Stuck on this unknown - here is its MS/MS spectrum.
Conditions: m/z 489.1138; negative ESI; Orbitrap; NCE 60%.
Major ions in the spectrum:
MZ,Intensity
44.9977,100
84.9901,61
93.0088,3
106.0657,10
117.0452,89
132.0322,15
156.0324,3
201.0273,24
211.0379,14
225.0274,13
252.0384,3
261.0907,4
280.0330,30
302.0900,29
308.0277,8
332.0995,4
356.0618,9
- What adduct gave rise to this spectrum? [M+HCOO]-
- What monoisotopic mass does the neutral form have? 444.1158
- PRECURSOR_FORMULA: C21H16F3N6O5-
- Can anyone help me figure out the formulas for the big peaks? 106.0657 C7H8N-; 84.9901 CF3O-
- What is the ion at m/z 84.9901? CF3O-
- Loss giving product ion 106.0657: C14H8F3N5O5
- Which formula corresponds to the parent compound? C20H15F3N6O3
- What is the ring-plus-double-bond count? 15
- What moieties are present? amide, benzene ring, pyrimidine, trifluoromethyl
- Structure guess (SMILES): CN(C(=O)Cn1cnc2c(nnn2-c2ccc(OC(F)(F)F)cc2)c1=O)c1ccccc1
